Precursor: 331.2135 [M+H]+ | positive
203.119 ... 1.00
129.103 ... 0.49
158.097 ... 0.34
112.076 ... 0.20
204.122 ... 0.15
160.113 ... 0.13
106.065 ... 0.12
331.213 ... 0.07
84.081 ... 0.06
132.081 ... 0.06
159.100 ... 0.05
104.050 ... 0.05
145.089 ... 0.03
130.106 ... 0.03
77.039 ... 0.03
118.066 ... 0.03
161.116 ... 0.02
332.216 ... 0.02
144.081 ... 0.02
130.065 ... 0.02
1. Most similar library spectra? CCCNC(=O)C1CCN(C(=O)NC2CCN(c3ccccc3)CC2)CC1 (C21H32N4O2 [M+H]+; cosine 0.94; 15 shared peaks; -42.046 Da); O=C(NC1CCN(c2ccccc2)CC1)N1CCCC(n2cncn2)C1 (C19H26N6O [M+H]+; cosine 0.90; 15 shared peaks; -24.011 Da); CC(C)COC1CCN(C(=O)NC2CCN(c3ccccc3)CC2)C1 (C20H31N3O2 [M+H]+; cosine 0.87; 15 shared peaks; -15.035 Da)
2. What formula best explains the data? C18H26N4O2
3. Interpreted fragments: 203.119 C12H15N2O+; 160.113 C11H14N+; 158.097 C11H12N+; 132.081 C9H10N+; 129.103 C6H13N2O+; 112.076 C6H10NO+; 106.065 C7H8N+; 84.081 C5H10N+
4. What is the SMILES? NC(=O)C1CCN(C(=O)NCC2CCN(c3ccccc3)C2)CC1
5. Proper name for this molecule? N1-[(1-phenylpyrrolidin-3-yl)methyl]piperidine-1,4-dicarboxamide
6. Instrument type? Bruker timsTOF Pro 2
7. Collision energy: stepped 20/40/60 eV
8. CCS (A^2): 175.6
